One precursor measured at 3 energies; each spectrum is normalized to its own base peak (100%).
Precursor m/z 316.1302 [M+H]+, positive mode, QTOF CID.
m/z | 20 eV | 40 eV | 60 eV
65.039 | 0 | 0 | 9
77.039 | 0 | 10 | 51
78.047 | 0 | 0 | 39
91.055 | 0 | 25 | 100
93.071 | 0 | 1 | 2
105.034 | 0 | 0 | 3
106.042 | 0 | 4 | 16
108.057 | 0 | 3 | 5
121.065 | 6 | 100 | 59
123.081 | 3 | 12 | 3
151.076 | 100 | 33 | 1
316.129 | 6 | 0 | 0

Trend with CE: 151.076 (C9H11O2+) dominant early, 91.055 (C7H7+) dominant late.
Q: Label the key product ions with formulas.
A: 151.076 C9H11O2+; 123.081 C8H11O+; 121.065 C8H9O+; 106.042 C5H4N3+; 91.055 C7H7+; 78.047 C6H6+; 77.039 C6H5+
Q: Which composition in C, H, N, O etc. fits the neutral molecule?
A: C16H17N3O4
Q: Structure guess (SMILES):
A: COc1ccc(OC)c(CNc2nnc(-c3ccoc3C)o2)c1
Q: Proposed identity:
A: N-[(2,5-dimethoxyphenyl)methyl]-5-(2-methylfuran-3-yl)-1,3,4-oxadiazol-2-amine
